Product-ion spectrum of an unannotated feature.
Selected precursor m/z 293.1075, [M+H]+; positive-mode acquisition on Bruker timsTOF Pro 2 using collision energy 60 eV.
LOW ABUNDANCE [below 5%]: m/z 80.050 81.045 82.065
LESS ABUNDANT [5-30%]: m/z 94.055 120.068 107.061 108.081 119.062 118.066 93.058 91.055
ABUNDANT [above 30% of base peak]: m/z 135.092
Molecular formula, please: C13H16N4O2S
Structure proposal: c1ccc(S(=O)(=O)NCc2cn3c(n2)CCCC3)cn1
